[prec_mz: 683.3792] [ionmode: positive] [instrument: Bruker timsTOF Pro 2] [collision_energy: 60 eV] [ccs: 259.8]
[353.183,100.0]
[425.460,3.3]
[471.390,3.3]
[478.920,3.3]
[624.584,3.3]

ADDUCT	[2M+Na]+
FORMULA	C19H26N2O3
RDBE	8
